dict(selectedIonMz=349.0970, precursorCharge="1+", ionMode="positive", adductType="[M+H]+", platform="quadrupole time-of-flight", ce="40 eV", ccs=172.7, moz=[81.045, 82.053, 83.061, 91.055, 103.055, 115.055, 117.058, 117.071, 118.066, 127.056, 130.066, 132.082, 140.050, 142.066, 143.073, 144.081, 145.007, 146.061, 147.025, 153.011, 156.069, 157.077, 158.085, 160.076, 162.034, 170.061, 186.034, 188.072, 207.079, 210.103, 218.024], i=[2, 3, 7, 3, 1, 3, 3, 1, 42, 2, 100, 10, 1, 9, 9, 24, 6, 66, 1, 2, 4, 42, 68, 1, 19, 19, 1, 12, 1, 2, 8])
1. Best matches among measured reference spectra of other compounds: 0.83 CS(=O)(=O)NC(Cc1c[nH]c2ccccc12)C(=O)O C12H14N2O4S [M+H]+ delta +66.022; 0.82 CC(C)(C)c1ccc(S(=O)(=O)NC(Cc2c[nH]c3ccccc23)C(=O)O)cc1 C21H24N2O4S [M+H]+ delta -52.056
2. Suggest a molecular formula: C15H16N4O4S
3. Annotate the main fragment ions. 158.085 C10H10N2+, 157.077 C10H9N2+, 144.081 C10H10N+, 130.066 C9H8N+, 118.066 C8H8N+
4. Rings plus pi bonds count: 10
5. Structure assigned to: (2S)-3-(1H-indol-3-yl)-2-(1-methyl-1H-pyrazole-5-sulfonamido)propanoic acid
6. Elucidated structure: Cn1nccc1S(=O)(=O)NC(Cc1c[nH]c2ccccc12)C(=O)O
